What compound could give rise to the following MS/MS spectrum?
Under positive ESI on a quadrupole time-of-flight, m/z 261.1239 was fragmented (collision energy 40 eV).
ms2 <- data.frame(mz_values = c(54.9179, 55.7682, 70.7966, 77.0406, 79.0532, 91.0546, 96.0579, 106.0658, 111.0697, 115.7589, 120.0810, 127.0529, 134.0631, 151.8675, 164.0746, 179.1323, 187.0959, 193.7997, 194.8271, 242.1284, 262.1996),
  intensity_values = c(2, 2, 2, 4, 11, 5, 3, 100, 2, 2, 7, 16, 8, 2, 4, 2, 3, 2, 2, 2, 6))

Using [M+H-NH3]+, the arithmetic 261.1239 + 16.0193 gives 277.1432 Da for M.
Accurate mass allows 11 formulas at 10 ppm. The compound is C14H19N3O3 (+1.9 ppm, 7 rings plus double bonds).
Assigned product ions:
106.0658 C7H8N+, loss of C7H9NO3
91.0546 C7H7+, loss of C7H10N2O3
79.0532 C6H7+, loss of C8H10N2O3
77.0406 C6H5+, loss of C8H12N2O3
Fragment-to-structure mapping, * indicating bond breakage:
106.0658 *c1cc(CC)ccn1
Hit: (2S,4S)-1-(4-ethylpyridine-2-carbonyl)-4-methoxypyrrolidine-2-carboxamide, C14H19N3O3, CCc1ccnc(C(=O)N2CC(OC)CC2C(N)=O)c1
